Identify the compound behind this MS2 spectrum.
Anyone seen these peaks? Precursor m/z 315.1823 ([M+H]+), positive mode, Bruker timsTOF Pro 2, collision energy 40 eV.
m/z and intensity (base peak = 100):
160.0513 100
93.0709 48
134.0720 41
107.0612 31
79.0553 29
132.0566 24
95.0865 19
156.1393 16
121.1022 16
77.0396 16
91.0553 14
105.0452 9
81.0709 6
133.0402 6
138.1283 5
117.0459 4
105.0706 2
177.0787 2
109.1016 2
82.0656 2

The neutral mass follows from [M+H]+ as 315.1823 - 1.0073 = 314.1750 Da.
Filtering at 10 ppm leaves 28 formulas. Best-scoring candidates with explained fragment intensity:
C17H22N4O2 +2.4 ppm, 100%
C12H23ClN8 +5.1 ppm, 93%
C10H19FN10O +7.3 ppm, 75%
The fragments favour C17H22N4O2 (+2.4 ppm; RDBE 9).
Fragment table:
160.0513 C8H6N3O+, loss of C9H17NO
134.0720 C7H8N3+, loss of C10H15NO2
132.0566 C7H6N3+, loss of C10H17NO2
107.0612 C6H7N2+, loss of C11H16N2O2
95.0865 C7H11+, loss of C10H12N4O2
93.0709 C7H9+, loss of C10H14N4O2
79.0553 C6H7+, loss of C11H16N4O2
Our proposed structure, O=C(NCC1CCCC2(CCC2)O1)Nc1cnn2ccccc12, matches the formula C17H22N4O2.
A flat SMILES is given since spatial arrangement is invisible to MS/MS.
